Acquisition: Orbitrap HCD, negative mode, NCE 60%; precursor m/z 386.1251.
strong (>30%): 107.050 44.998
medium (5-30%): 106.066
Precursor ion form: [M+HCOO]-
Neutral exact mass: 341.1263
Q: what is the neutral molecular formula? C19H19NO5
Peak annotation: 107.050 C7H7O-; 106.066 C7H8N-
Groups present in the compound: amide; alcohol; benzene ring; furan
Putative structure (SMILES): N(CC(O)(c1ccoc1)c1ccco1)C(=O)COc1ccccc1C
Molecule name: N-[2-(furan-2-yl)-2-(furan-3-yl)-2-hydroxyethyl]-2-(2-methylphenoxy)acetamide
